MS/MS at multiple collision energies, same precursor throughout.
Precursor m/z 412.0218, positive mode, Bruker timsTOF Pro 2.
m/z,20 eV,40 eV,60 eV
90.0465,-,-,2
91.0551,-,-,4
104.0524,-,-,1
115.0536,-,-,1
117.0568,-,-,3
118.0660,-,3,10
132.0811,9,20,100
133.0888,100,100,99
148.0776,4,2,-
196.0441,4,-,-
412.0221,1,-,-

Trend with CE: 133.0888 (C9H11N+) dominant early, 132.0811 (C9H10N+) dominant late.
ADDUCT	[M+H]+
FRAGMENTS	133.0888 C9H11N+, 132.0811 C9H10N+, 118.0660 C8H8N+
FORMULA	C17H18BrNO4S
SMILES	C1Cc2ccccc2N(S(=O)(=O)c2cc(OC)c(Br)cc2OC)C1
